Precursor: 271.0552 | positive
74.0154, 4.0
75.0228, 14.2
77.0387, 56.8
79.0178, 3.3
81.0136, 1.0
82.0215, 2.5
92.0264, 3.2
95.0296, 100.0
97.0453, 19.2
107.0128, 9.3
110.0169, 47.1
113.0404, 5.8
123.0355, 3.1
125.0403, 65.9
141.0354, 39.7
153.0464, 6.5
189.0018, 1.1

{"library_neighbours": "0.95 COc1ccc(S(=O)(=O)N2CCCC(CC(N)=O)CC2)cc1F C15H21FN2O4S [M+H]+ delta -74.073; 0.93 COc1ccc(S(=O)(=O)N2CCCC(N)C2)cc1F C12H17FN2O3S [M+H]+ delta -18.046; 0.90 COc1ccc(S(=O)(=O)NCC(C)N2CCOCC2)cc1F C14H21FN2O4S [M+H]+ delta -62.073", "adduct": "[M+H]+", "neutral_mass": "270.0474", "formula": "C11H11FN2O3S", "fragments": "125.0403 C7H6FO+, 110.0169 C6H3FO+, 97.0453 C6H6F+, 95.0296 C6H4F+, 77.0387 C6H5+", "smiles": "c1(F)ccc(S(=O)(=O)n2ccc(C)n2)cc1OC", "instrument": "Bruker timsTOF Pro 2", "collision_energy": "40 eV", "ccs": "154.4"}
